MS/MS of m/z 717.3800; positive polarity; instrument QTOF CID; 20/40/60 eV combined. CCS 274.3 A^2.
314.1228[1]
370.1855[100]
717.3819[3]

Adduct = [2M+Na]+
Formula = C17H25N5O3
Precursor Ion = C34H50N10NaO6+
Smiles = CC(C)c1nnc(C2COCCN2C(=O)c2cnn(C(C)(C)C)c2)o1
Name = 4-(1-tert-butyl-1H-pyrazole-4-carbonyl)-3-[5-(propan-2-yl)-1,3,4-oxadiazol-2-yl]morpholine
